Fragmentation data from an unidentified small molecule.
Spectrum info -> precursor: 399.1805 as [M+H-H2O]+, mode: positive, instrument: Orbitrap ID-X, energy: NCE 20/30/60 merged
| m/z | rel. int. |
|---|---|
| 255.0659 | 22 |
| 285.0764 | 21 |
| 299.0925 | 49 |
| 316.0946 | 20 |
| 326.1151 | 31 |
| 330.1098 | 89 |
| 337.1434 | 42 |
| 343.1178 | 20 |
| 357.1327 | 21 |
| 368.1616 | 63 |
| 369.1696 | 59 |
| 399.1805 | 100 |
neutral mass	416.1835
precursor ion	C23H27O6+
fragments	369.1696 C22H25O5+; 368.1616 C22H24O5+; 337.1434 C21H21O4+; 330.1098 C18H18O6+; 299.0925 C17H15O5+
neutral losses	CH2O (formaldehyde) to 369.1696
formula	C23H28O7
class	Tannins / Hydrolyzable tannins
smiles	COc1cc2c(c(OC)c1OC)-c1c(cc3c(c1OC)OCO3)CC(C)C(C)(O)C2
name	Schisandrol B
main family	Schisandraceae
